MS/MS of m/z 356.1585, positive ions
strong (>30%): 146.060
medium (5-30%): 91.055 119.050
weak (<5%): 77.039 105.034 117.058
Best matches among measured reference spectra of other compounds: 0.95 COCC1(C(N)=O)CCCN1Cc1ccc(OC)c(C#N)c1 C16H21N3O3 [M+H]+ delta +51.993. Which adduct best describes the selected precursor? [M+H]+. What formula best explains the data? C17H20F3N3O2. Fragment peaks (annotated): 146.060 C9H8NO+. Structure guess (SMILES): COc1ccc(CNC2CCC(C(F)(F)F)N(C(C)=O)C2)cc1C#N. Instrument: Bruker timsTOF Pro 2. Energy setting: 40 eV. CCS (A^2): 187.3.
